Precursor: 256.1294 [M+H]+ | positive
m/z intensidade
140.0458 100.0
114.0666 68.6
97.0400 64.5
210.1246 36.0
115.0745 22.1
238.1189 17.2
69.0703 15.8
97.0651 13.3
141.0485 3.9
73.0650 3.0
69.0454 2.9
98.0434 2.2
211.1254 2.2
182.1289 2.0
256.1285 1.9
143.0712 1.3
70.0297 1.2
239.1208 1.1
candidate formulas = C11H17N3O4 (+0.9 ppm), C12H18FN3S (+6.2 ppm), C10H20F2NO2P (+8.4 ppm); 15 CHNOPSFCl formulas within 10 ppm
formula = C11H17N3O4
rdbe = 5
groups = carboxylic acid; amide
smiles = CCC(CC)(C(=O)O)C(=O)NC(C)c1ncon1
instrument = Bruker timsTOF Pro 2
collision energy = 20/40/60 eV combined
ccs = 152.8
